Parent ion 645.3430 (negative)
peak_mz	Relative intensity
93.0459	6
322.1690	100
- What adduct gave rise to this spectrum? [2M-H]-
- Molecular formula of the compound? C18H21N5O
- Composition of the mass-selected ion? C36H41N10O2-
- Compound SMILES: c1(CCCNc2ccc(C(=O)NCC)cn2)nc2ccccc2[nH]1
- Library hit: 6-{[3-(1H-1,3-benzodiazol-2-yl)propyl]amino}-N-ethylpyridine-3-carboxamide
- MS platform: Bruker timsTOF Pro 2
- Energy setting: 40 eV
- Collision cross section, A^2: 244.6
